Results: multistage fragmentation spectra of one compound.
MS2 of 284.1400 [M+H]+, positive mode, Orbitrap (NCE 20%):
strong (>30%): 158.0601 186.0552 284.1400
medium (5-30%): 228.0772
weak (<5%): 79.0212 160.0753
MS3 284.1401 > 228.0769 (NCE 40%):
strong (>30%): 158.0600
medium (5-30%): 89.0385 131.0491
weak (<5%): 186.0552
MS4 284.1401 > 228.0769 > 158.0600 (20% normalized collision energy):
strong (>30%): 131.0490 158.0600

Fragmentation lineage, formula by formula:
C16H18N3O2+ -(C4H8)-> C12H10N3O2+ -(C2H2N2O)-> C10H8NO+
FORMULA: C16H17N3O2
SMILES: c1(-c2cc3ccccc3c(=O)n2C)nc(CC(C)C)no1
